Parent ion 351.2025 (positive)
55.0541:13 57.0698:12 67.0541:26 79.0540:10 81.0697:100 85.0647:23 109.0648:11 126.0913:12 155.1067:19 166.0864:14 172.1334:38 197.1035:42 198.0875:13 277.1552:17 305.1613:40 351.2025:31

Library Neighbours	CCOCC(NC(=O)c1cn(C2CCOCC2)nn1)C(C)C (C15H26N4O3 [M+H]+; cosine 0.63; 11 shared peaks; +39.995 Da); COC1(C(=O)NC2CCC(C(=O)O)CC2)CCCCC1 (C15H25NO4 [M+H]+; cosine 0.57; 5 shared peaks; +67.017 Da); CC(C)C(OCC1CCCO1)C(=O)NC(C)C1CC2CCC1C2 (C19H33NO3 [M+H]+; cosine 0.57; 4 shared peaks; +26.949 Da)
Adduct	[M+H]+
Neutral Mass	350.1954
Formula	C17H26N4O4
Fragments	305.1613 C15H21N4O3+; 197.1035 C8H13N4O2+; 81.0697 C6H9+
Groups	ester; amide
Smiles	CCOC(=O)C1CCC(NC(=O)c2cn(C3CCOCC3)nn2)CC1
Instrument	Orbitrap ID-X
Collision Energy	NCE 20/30/60 merged
